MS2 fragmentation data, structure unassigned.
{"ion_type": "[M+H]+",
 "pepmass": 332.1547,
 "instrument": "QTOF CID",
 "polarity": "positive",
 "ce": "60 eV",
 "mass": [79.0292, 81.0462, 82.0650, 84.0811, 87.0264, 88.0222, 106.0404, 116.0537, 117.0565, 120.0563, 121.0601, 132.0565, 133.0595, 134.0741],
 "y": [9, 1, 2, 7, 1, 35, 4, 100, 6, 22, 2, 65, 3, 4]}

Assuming [M+H]+, what neutral mass results? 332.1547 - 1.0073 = 331.1474 Da.
Of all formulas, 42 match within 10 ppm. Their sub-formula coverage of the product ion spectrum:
C13H22FN5O2S -1.2 ppm, 100%
C16H21N5OS +2.2 ppm, 98%
C14H26N3O2PS -2.8 ppm, 98%
C10H23F2N5O3S -4.7 ppm, 95%
Equal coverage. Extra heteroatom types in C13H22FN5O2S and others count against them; C16H21N5OS stands (+2.2 ppm, RDBE 9).
Top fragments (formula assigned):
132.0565 C7H6N3+, loss of C9H16N2OS
120.0563 C6H6N3+, loss of C10H16N2OS
116.0537 C5H10NS+, loss of C11H12N4O
88.0222 C3H6NS+, loss of C13H16N4O
84.0811 C5H10N+, loss of C11H12N4OS
Structural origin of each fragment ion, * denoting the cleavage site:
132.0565 *Cc1cn2cccnc2n1
120.0563 *c1cn2cccnc2n1
84.0811 *CN1CCCC1*
Annotation: O=C(C1CCCN1Cc1cn2cccnc2n1)N1CCSCC1, C16H21N5OS
